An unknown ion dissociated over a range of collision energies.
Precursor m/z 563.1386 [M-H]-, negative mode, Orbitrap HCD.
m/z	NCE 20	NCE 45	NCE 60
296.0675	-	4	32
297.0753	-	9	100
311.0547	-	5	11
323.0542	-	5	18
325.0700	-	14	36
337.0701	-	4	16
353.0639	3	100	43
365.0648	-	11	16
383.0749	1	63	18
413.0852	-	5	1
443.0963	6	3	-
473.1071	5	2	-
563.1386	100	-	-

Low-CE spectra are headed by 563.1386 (C26H27O14-); high-CE spectra are headed by 297.0753 (C17H13O5-).
Fragments	383.0749 C20H15O8-, 365.0648 C20H13O7-, 353.0639 C19H13O7-, 337.0701 C19H13O6-, 325.0700 C18H13O6-, 323.0542 C18H11O6-, 311.0547 C17H11O6-, 297.0753 C17H13O5-
Formula	C26H28O14
Class	Phenylpropanoids and polyketides > Flavonoids > Flavonoid glycosides
Np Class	Shikimates and Phenylpropanoids; Flavonoids
Name	Schaftoside
Smiles	O=c1cc(-c2ccc(O)cc2)oc2c(C3OCC(O)C(O)C3O)c(O)c(C3OC(CO)C(O)C(O)C3O)c(O)c12
Reported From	Passiflora incarnata, Vitex polygama, Vitex lucens, Viola philippica and 39 more
